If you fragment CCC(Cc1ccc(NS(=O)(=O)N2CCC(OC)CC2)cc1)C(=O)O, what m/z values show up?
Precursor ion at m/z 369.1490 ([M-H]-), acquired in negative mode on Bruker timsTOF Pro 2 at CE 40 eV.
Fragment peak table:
	131.0742   13.6 (C9H9N-)
	146.0973   100.0 (C10H12N-)
	178.0542   17.4 (C6H12NO3S-)
